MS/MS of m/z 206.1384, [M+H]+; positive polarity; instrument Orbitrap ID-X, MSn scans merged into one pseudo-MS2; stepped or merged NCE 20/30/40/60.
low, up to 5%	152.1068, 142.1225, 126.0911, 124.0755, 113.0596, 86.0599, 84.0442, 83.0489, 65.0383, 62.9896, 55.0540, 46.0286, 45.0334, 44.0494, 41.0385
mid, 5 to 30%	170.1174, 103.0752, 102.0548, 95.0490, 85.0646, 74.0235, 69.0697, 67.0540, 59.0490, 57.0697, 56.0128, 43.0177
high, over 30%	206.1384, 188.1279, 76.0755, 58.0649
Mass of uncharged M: 205.1314. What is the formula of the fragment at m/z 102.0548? C4H8NO2+. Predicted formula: C9H19NO4. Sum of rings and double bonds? 1. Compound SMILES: CC(C)(CO)C(O)C(=O)NCCCO.
